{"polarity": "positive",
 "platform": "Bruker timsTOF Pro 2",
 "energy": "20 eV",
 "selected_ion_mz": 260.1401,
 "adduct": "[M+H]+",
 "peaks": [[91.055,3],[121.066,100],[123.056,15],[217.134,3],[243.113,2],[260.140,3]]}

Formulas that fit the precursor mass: C7H17N9S (+0.2 ppm), C11H18FN3O3 (-1.5 ppm), C14H17N3O2 (+2.9 ppm), C12H22NO3P (-3.5 ppm), C8H19F2N3O4 (-5.9 ppm); 12 CHNOPSFCl formulas within 10 ppm. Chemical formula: C14H17N3O2. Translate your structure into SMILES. COc1cccc(CNC(=O)c2cc(C)n(C)n2)c1.
